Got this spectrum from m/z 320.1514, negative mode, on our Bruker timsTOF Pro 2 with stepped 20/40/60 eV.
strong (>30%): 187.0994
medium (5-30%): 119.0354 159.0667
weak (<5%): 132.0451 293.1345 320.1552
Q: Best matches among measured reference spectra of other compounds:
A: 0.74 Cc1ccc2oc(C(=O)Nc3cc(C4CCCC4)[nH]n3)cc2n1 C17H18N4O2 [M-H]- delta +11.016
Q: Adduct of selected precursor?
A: [M-H]-
Q: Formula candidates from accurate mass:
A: C18H19N5O (-0.9 ppm), C15H25F2NO2S (+4.0 ppm), C12H21F2N5O3 (-8.0 ppm), C13H25FN3O3P (-9.6 ppm); 25 CHNOPSFCl formulas within 10 ppm
Q: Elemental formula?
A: C18H19N5O
Q: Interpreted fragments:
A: 187.0994 C10H11N4-; 159.0667 C8H7N4-; 119.0354 C5H3N4-
Q: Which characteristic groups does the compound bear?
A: amide, nitrile, benzene ring, piperidine
Q: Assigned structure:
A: c1(C#N)nccnc1N1CCCC(CNC(=O)c2ccccc2)C1
